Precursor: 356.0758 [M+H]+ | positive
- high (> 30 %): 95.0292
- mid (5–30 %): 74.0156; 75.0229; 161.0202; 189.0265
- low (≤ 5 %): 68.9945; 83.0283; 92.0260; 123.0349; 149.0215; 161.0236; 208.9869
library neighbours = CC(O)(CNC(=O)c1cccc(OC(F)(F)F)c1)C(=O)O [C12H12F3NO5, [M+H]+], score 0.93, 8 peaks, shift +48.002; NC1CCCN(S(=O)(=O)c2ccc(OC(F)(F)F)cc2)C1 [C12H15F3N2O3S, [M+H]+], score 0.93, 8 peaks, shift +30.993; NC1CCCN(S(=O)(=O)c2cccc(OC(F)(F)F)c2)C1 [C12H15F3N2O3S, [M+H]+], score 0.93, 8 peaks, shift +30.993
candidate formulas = C12H14N5O6P (+1.0 ppm), C10H16F2N5O3PS (+1.6 ppm), C10H18Cl2F3N3O3 (+2.2 ppm), C13H16F3NO5S (-4.5 ppm); 110 CHNOPSFCl formulas within 10 ppm
formula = C13H16F3NO5S
fragments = 92.0260 C6H4O+; 75.0229 C6H3+; 74.0156 C6H2+
smiles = FC(F)(F)Oc1ccc(S(=O)(=O)NC(C(=O)OC)C(C)C)cc1
instrument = Bruker timsTOF Pro 2
collision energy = 60 eV
ccs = 182.6
